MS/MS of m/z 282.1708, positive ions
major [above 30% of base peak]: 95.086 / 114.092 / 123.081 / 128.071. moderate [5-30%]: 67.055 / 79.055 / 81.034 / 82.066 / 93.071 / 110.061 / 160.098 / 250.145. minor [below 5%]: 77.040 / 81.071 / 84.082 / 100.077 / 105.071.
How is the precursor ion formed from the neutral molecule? [M+H]+
Which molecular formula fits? C15H23NO4
Write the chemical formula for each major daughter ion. 160.098 C7H14NO3+, 128.071 C6H10NO2+, 123.081 C8H11O+, 114.092 C6H12NO+, 95.086 C7H11+
Which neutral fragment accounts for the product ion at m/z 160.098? C8H10O
Q: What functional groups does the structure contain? carboxylic acid; amide; methoxy; pyrrolidine
Annotation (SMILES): COCC1(C(=O)O)CCCN1C(=O)C=C1CCCCC1
MS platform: Bruker timsTOF Pro 2
CE: 40 eV
CCS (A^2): 165.9
